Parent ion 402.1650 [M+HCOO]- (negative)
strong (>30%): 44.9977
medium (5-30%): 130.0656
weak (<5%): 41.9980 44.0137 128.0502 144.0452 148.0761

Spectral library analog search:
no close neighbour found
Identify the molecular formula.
C17H22F3N3O2
PRECURSOR_FORMULA:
C18H23F3N3O4-
Signature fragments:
41.9980 = cyanate
Canonical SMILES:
O=C(NCC1CCN(CC(F)(F)F)C1)NC1c2ccccc2CC1O
Instrument:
Orbitrap ID-X
Collision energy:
60% (normalized)
